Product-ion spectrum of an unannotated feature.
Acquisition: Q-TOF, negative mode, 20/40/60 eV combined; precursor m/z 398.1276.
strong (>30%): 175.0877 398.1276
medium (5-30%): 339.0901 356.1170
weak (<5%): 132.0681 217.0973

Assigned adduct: [M-H]-. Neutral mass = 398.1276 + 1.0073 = 399.1349 Da.
Taking C21H22ClN3O3 from the 135 candidates at 10 ppm (-0.2 ppm error, RDBE 12).
Fragment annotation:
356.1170 C19H19ClN3O2-, loss of ketene (C2H2O)
339.0901 C19H16ClN2O2-, loss of C2H5NO
175.0877 C10H11N2O-, loss of C11H10ClNO2
Final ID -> CC(=O)NC(CC(=O)Nc1ccc2c(c1)CCN2C(C)=O)c1ccc(Cl)cc1 | C21H22ClN3O3
